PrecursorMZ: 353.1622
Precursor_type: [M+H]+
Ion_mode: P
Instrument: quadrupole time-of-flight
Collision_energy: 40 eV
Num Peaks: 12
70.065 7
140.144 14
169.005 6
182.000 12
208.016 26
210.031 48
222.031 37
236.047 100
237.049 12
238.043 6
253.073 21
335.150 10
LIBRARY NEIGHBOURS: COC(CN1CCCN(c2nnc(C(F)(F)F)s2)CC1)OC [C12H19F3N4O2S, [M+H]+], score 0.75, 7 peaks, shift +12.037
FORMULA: C14H23F3N4OS
PRECURSOR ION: C14H24F3N4OS+
SMILES: CCC(O)(CC)CN1CCCN(c2nnc(C(F)(F)F)s2)CC1
NAME: 3-({4-[5-(trifluoromethyl)-1,3,4-thiadiazol-2-yl]-1,4-diazepan-1-yl}methyl)pentan-3-ol
